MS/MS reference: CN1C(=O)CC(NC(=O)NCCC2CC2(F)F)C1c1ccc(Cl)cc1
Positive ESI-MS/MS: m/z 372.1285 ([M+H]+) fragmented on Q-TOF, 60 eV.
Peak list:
[116.0624]=1000
[115.0547]=893
[173.0841]=609
[208.0529]=521
[151.0315]=481
[125.0157]=479
[144.0813]=319
[131.0732]=313
[149.0158]=291
[180.0576]=262
[145.0888]=184
[159.0685]=182
